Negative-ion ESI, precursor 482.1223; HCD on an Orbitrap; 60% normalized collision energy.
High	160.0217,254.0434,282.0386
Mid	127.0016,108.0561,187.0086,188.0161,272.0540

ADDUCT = [M+Cl]-
FORMULA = C24H22FN5OS
FRAGMENTS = 254.0434 C15H9FNS-; 108.0561 C5H6N3-
RDBE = 16
NAME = 2-{2-[(3-FLUOROPHENYL)SULFANYL]-1H-INDOL-3-YL}-1-[4-(PYRIMIDIN-2-YL)PIPERAZIN-1-YL]ETHAN-1-ONE
SMILES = O=C(Cc1c(Sc2cccc(F)c2)[nH]c2ccccc12)N1CCN(c2ncccn2)CC1
